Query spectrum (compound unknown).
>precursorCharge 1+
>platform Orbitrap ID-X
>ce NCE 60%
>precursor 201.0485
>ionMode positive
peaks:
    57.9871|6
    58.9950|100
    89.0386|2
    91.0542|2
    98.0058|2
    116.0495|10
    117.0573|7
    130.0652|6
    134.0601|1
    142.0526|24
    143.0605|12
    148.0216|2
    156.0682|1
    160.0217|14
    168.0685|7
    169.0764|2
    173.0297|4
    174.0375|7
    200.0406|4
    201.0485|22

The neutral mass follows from [M+H]+ as 201.0485 - 1.0073 = 200.0412 Da.
A 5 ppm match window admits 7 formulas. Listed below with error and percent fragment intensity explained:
C5H7F3N2O3 +1.7 ppm, 14%
C11H8N2S +2.0 ppm, 99%
C8H9FN2OS -3.7 ppm, 62%
Best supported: C11H8N2S, mass error +2.0 ppm, RDBE 9.
Main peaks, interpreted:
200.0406 C11H8N2S+, loss of H
117.0573 C8H7N+, loss of C3H2NS
116.0495 C8H6N+, loss of C3H3NS
Confirmed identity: Camalexin, C11H8N2S, c1ccc2c(-c3nccs3)c[nH]c2c1
How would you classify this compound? Organoheterocyclic compounds > Indoles and derivatives > Indoles
